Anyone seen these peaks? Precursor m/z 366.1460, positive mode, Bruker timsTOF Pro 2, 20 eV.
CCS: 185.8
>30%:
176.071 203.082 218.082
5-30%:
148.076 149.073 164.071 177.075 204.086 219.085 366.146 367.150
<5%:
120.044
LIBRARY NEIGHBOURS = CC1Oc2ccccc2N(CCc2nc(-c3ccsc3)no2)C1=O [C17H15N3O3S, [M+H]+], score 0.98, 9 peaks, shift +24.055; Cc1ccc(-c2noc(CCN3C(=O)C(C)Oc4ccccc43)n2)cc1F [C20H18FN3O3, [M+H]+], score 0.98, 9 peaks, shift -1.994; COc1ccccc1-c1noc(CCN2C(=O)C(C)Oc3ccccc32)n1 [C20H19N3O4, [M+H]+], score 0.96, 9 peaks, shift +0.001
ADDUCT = [M+H]+
FORMULA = C20H19N3O4
PRECURSOR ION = C20H20N3O4+
FRAGMENTS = 203.082 C11H11N2O2+; 176.071 C10H10NO2+; 148.076 C9H10NO+
SMILES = COc1cccc(-c2noc(CCN3C(=O)C(C)Oc4ccccc43)n2)c1
